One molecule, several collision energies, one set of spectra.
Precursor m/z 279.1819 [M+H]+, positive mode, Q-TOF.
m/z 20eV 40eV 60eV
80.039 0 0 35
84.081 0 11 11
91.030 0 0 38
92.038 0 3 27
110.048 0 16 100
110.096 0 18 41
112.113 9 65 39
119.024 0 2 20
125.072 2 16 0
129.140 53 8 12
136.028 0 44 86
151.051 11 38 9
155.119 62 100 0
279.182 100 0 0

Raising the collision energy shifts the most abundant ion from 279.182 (C14H23N4O2+) to 110.048 (C5H6N2O+).
- MolecularFormula: C14H22N4O2
- 2D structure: COc1ncccc1NC(=O)NCC1CCCN(C)C1
